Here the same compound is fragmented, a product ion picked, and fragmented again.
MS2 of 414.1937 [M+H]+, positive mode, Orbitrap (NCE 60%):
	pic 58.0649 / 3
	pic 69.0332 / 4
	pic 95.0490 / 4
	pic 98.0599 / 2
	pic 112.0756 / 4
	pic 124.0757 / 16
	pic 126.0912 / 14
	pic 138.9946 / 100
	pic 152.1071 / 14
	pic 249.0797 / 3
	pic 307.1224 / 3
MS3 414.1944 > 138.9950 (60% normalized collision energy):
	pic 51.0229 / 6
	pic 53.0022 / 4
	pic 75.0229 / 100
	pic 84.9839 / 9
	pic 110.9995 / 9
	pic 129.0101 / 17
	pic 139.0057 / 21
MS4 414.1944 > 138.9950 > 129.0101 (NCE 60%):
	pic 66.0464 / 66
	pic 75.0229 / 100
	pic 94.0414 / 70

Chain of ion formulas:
C23H29ClN3O2+ -(C16H25N3O)-> C7H4ClO+
FORMULA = C23H28ClN3O2
SMILES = C1(C(=O)NCCCN(C)c2ccccc2)CCCN(C(=O)c2cccc(Cl)c2)C1
